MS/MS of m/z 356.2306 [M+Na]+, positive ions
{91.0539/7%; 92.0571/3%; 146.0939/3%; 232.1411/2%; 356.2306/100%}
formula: C19H31N3O2
fragments: 91.0539 C7H7+
smiles: CC(C)c1noc(C2(NC(=O)CCC3CCCC3)CCCCC2)n1
instrument: Orbitrap ID-X
collision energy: stepped or merged NCE 20/45/60
